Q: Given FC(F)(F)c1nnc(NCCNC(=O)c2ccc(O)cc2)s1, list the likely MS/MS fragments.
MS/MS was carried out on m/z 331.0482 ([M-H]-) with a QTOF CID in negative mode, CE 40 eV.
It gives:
Product m/z,rel. int. [%]
211.028,100
109.002,77
93.036,35
167.985,29
126.971,26
132.045,11
162.056,10
116.029,8
84.057,8
127.978,6
136.040,5
118.030,4
CCS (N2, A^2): 167.5
